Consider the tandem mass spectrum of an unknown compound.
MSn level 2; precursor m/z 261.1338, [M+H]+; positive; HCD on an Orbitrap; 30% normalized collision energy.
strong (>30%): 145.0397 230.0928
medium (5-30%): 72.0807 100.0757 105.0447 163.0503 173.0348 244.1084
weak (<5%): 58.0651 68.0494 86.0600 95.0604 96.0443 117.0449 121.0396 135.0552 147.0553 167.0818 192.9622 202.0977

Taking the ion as [M+H]+, the neutral mass is 261.1338 - 1.0073 = 260.1265 Da.
Got 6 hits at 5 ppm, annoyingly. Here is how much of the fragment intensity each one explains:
C8H17ClN8 +0.2 ppm, 9%
C8H16F4N4O +1.9 ppm, 11%
C13H16N4O2 -3.1 ppm, 100%
C13H16N4O2 explains m/z 230.0928 as C12H12N3O2+, a fragment for which C8H16F4N4O has no subformula.
The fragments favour C13H16N4O2 (-3.1 ppm; RDBE 8).
Here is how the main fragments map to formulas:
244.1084 C13H14N3O2+, loss of ammonia (H3N)
230.0928 C12H12N3O2+, loss of methylamine (CH5N)
173.0348 C9H5N2O2+, loss of C4H12N2
145.0397 C8H5N2O+, loss of C5H12N2O
105.0447 C6H5N2+, loss of C7H12N2O2
Product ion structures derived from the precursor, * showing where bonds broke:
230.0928 *C(C)CNC(=O)c1cc(-c2ccccn2)no1
173.0348 *C(=O)c1cc(-c2ccccn2)no1
145.0397 *c1cc(-c2ccccn2)no1
Our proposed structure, CNC(C)CNC(=O)c1cc(-c2ccccn2)no1, matches the formula C13H16N4O2.
